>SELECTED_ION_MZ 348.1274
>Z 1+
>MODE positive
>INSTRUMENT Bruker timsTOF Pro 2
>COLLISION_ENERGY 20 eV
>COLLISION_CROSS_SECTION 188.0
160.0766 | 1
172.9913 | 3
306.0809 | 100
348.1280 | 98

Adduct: [M+H]+
Neutral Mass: 347.1191
Formula: C18H21NO4S
Neutral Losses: C3H6 (propene) to 306.0809
Smiles: CC(C)c1ccc2c(c1)CCCN2C(=O)c1ccc(S(C)(=O)=O)o1
